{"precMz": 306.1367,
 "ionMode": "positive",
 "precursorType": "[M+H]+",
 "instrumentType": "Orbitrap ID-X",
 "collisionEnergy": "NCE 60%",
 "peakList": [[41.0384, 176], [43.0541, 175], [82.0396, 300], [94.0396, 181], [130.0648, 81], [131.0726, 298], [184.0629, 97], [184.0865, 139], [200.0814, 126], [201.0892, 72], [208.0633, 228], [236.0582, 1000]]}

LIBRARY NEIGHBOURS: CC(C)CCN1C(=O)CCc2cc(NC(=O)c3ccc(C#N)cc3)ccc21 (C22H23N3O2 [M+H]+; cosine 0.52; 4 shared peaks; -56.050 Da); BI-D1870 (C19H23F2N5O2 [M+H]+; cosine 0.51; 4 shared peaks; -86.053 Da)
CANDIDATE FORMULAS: C16H20ClN3O (-0.2 ppm), C14H16FN5O2 (+2.0 ppm), C11H20ClF4N3 (+4.0 ppm), C9H17ClFN9 (+4.8 ppm); 13 CHNOPSFCl formulas within 5 ppm
FORMULA: C16H20ClN3O
FRAGMENTS: 236.0582 C11H11ClN3O+, 208.0633 C10H11ClN3+, 200.0814 C11H10N3O+, 184.0865 C11H10N3+, 94.0396 C4H4N3+, 82.0396 C3H4N3+, 43.0541 C3H7+, 41.0384 C3H5+
SMILES: Cc1c(Cl)cccc1-n1ccnc(NCCC(C)C)c1=O
